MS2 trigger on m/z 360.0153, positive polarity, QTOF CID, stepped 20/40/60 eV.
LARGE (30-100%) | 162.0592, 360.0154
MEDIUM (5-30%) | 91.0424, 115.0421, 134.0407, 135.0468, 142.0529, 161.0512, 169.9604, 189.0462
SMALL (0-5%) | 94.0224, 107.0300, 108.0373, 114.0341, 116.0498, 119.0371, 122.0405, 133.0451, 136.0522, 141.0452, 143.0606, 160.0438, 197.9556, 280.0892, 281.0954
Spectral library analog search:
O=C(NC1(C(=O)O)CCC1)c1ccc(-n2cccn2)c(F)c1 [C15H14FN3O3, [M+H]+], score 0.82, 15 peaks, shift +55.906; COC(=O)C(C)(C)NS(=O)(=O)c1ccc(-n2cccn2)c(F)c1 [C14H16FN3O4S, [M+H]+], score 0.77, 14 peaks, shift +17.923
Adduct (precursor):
[M+H]+
Formula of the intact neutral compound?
C16H11BrFN3O
Putative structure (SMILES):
O=C(Nc1ccccc1Br)c1ccc(-n2cccn2)c(F)c1
